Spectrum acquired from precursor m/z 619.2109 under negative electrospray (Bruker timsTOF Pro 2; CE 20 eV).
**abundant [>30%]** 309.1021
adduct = [2M-H]-
neutral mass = 310.1084
formula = C15H19ClN2O3
